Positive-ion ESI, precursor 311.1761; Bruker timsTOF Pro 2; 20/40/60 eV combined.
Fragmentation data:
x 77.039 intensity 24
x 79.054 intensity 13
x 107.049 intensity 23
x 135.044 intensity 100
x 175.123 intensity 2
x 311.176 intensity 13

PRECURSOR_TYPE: [M+H]+. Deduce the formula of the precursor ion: C19H23N2O2+. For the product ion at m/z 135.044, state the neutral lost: C11H16N2. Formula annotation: C19H22N2O2. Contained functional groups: amide; phenol; aniline nitrogen; benzene ring; piperazine. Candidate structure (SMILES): Cc1cccc(N2CCN(C(=O)c3ccc(C)c(O)c3)CC2)c1.
